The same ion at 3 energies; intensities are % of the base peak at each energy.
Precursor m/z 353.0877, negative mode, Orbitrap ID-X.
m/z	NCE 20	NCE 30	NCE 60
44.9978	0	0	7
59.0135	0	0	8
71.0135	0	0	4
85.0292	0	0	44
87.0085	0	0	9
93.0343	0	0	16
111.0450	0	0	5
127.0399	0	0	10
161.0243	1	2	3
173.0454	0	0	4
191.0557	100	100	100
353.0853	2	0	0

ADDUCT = [M-H]-
FRAGMENTS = 191.0557 C7H11O6-, 93.0343 C6H5O-, 85.0292 C4H5O2-
FORMULA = C16H18O9
CLASS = Organic oxygen compounds > Organooxygen compounds > Alcohols and polyols
SMILES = O=C(C=Cc1ccc(O)c(O)c1)OC1CC(O)(C(=O)O)CC(O)C1O
REPORTED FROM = Malus pumila, Malus domestica, among others
